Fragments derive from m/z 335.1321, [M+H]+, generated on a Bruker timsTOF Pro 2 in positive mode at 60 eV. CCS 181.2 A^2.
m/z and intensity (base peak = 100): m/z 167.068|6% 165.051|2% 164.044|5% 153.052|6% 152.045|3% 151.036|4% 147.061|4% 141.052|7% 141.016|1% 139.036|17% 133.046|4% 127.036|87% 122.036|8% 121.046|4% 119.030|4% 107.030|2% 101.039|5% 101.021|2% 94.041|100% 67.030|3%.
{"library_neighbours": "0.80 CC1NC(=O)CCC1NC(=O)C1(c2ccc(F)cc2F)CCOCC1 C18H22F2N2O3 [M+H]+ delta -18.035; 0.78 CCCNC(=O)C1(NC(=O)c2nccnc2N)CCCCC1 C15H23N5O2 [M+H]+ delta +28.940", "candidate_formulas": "C19H18N4S (-1.2 ppm), C16H16F2N4O2 (+2.1 ppm), C18H23ClN2S (-6.7 ppm), C21H16F2N2 (-10.0 ppm); 67 CHNOPSFCl formulas within 10 ppm", "formula": "C16H16F2N4O2", "precursor_ion": "C16H17F2N4O2+", "smiles": "Nc1nccnc1C(=O)NC1(c2ccc(F)cc2F)CCOCC1"}
